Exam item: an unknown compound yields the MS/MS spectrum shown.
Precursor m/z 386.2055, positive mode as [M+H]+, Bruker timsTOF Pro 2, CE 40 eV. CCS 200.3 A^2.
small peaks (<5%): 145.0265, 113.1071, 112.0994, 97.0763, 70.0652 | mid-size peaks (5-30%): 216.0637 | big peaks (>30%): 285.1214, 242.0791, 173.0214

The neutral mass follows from [M+H]+ as 386.2055 - 1.0073 = 385.1982 Da.
Mass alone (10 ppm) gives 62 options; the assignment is C19H26F3N3O2, error +1.3 ppm, RDBE 7.
Peak-by-peak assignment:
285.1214 C14H16F3N2O+, loss of C5H11NO
242.0791 C12H11F3NO+, loss of C7H16N2O
216.0637 C10H9F3NO+, loss of C9H18N2O
173.0214 C8H4F3O+, loss of C11H23N3O
Verdict: CC(C(=O)NC(C)(C)C)N1CCN(C(=O)c2cccc(C(F)(F)F)c2)CC1 (formula C19H26F3N3O2).
